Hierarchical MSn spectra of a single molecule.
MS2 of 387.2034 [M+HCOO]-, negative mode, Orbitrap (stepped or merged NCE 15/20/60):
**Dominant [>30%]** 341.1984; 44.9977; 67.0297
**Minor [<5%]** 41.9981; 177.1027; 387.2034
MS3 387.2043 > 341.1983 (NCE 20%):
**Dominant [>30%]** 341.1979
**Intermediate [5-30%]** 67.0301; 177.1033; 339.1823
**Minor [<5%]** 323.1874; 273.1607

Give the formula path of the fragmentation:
C20H27N4O4- -(CH2O2)-> C19H25N4O2-
- Chemical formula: C19H26N4O2
- 2D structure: Cc1cc(CCC(=O)NC2CC(Cn3cccn3)CC2O)cc(C)n1
